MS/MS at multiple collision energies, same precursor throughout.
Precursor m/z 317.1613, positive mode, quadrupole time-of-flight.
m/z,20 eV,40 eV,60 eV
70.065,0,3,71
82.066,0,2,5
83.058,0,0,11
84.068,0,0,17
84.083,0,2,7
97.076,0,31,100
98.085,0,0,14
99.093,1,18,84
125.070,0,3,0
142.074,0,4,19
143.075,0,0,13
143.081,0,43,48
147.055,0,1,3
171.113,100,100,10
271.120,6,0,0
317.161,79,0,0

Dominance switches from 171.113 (C8H15N2O2+) to 97.076 (C5H9N2+) across the collision energy range.
ADDUCT	[M+H]+
FRAGMENTS	171.113 C8H15N2O2+; 143.081 C6H11N2O2+; 142.074 C6H10N2O2+; 99.093 C5H11N2+; 98.085 C5H10N2+; 97.076 C5H9N2+; 84.068 C4H8N2+; 70.065 C4H8N+
FORMULA	C16H20N4O3
SMILES	CCOC(=O)N1CCN(Cc2nc3ccccc3c(=O)[nH]2)CC1
